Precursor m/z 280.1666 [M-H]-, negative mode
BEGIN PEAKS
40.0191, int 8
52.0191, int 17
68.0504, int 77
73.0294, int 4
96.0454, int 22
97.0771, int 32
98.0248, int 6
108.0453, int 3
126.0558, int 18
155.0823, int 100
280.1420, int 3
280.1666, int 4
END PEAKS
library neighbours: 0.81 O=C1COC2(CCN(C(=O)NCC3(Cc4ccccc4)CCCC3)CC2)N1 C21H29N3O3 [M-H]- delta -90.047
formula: C14H23N3O3
fragments: 155.0823 C7H11N2O2-; 126.0558 C6H8NO2-; 97.0771 C5H9N2-; 96.0454 C5H6NO-; 68.0504 C4H6N-
groups: lactam; urea; piperidine
smiles: O=C1COC2(CCN(C(=O)NC3CCCCC3)CC2)N1
instrument: Orbitrap ID-X, MSn scans merged into one pseudo-MS2
collision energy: stepped or merged NCE 20/30/40/60
